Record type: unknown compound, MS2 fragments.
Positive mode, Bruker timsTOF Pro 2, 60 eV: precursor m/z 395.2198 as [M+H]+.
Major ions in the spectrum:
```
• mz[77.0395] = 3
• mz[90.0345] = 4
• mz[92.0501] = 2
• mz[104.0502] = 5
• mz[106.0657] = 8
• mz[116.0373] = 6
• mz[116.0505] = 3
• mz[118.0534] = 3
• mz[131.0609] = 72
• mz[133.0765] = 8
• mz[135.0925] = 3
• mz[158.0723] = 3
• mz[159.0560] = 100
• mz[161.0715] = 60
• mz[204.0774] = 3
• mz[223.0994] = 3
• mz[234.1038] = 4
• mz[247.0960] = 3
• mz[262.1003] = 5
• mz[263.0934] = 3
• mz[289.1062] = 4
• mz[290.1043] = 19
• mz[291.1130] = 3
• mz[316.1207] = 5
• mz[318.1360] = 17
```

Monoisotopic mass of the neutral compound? 394.2117. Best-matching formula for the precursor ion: C21H27N6O2+. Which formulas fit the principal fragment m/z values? 161.0715 C9H9N2O+, 159.0560 C9H7N2O+, 131.0609 C8H7N2+. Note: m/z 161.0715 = C9H9N2O+. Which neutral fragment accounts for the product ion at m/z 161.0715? C12H18N4O. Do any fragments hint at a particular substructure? 77.0395 = phenyl. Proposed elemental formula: C21H26N6O2. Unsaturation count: 12. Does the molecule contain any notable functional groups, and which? amide, benzene ring, imidazole, pyrazole. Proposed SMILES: CC(C)NC(=O)c1cnn2c1CC(CNC(=O)c1ccc3c(c1)ncn3C)CC2.
